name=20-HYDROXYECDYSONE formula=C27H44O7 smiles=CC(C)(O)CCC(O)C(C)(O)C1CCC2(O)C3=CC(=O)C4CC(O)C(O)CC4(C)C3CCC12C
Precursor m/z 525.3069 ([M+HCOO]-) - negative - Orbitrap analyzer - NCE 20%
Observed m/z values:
- tall: 525.3062 479.3002 [C27H43O7-] 44.9979
- medium: 159.1024 [C8H15O3-]
